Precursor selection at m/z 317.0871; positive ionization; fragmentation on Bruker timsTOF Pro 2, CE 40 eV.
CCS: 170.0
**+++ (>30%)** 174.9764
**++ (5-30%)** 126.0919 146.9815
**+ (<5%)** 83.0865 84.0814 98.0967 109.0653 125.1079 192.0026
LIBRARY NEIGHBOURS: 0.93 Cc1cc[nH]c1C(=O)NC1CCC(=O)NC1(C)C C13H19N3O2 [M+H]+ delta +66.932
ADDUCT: [M+H]+
FORMULA: C14H15ClF2N2O2
PRECURSOR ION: C14H16ClF2N2O2+
FRAGMENTS: 174.9764 C7H2ClF2O+; 146.9815 C6H2ClF2+; 126.0919 C7H12NO+; 84.0814 C5H10N+
SMILES: CC1(C)NC(=O)CCC1NC(=O)c1cc(F)c(Cl)cc1F
